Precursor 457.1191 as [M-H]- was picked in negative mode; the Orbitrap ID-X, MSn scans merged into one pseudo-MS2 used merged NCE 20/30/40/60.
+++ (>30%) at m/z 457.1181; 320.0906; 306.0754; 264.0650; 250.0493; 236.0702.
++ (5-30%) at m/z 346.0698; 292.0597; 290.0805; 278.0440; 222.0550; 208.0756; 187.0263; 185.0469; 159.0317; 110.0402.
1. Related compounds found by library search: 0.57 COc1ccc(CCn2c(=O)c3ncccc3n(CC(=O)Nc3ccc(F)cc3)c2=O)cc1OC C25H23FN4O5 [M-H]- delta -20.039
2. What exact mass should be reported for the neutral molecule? 458.1278
3. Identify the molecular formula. C26H19FN2O5
4. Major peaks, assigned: 320.0906 C19H14NO4-; 306.0754 C18H12NO4-; 264.0650 C16H10NO3-
5. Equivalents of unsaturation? 18
6. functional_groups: amide; ketone; benzene ring; pyridine; aryl fluoride
7. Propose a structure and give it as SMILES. O=C(Cn1cc(C(=O)c2ccccc2)c(=O)c2cc3c(cc21)OCCO3)Nc1ccc(F)cc1
